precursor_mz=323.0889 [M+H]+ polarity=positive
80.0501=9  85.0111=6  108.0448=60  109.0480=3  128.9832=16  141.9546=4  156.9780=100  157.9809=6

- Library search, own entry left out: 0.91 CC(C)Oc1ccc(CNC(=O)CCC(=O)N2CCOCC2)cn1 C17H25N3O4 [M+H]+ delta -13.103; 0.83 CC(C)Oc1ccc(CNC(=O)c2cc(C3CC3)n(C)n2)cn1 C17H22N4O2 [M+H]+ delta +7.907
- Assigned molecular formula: C15H18N2O2S2
- Which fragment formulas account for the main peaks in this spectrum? 156.9780 C6H5OS2+; 128.9832 C5H5S2+; 108.0448 C6H6NO+; 85.0111 C4H5S+; 80.0501 C5H6N+
- Rings/DBs: 8
- Molecular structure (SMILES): CCCOc1ncccc1CNC(=O)c1sccc1SC
- What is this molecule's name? 3-(methylsulfanyl)-N-[(2-propoxypyridin-3-yl)methyl]thiophene-2-carboxamide
- Which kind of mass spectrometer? Bruker timsTOF Pro 2
- Which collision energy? 40 eV
- Collision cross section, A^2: 176.4
